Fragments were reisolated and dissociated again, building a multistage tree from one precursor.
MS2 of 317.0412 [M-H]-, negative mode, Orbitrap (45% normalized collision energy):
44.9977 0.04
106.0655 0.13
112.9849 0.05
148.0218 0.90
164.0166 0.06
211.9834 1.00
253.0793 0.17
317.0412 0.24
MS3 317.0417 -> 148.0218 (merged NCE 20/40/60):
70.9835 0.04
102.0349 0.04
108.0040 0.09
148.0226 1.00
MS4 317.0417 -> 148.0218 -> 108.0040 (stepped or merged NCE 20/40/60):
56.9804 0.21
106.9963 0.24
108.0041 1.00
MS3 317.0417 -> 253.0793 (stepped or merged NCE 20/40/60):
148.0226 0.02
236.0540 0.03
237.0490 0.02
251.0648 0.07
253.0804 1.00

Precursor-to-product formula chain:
C15H13N2O2S2- -(C7H7NO2S)-> C8H6NS- -(C2H2N)-> C6H4S-
Q: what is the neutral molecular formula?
C15H14N2O2S2
Any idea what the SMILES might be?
Cc1nc2ccc(S(=O)(=O)Nc3ccccc3C)cc2s1
